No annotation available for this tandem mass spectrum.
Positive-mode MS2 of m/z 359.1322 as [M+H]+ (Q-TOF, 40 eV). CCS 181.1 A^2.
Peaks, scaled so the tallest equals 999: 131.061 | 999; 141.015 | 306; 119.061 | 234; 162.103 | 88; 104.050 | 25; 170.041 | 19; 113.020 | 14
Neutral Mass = 358.1241
Precursor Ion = C18H17F2N4O2+
Fragments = 141.015 C7H3F2O+, 131.061 C8H7N2+, 119.061 C7H7N2+
Formula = C18H16F2N4O2
Rdbe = 12
Groups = amide; benzene ring; imidazole; aryl fluoride
Smiles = c1(CN(C)C(=O)CNC(=O)c2cc(F)cc(F)c2)nc2ccccc2[nH]1
